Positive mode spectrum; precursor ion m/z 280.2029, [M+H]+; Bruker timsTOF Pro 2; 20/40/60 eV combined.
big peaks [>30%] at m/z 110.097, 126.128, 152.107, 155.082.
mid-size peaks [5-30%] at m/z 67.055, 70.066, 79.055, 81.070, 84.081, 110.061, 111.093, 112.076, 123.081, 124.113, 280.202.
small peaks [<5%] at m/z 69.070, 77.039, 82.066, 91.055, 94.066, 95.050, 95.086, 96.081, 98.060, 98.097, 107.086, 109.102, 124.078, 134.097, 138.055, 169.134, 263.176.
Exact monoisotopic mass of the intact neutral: 279.1947
Which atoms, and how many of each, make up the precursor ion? C15H26N3O2+
Can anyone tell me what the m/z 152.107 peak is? C9H14NO+
Provide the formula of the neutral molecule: C15H25N3O2
What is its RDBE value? 5
Substructure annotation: amide; urea; piperidine
Predicted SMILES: NC(=O)CC1(CNC(=O)N2CCCC(C3CC3)C2)CC1
